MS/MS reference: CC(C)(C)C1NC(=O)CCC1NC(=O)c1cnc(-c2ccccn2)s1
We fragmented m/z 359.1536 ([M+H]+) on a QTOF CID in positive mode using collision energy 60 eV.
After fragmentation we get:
strong (>30%): 161.018 [C8H5N2S+]
medium (5-30%): 105.045 163.033 [C8H7N2S+] 189.012 [C9H5N2OS+]
weak (<5%): 78.034 [C5H4N+] 92.050 [C6H6N+] 119.061 134.007 136.022 206.039 [C9H8N3OS+]
Collision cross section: 195.6
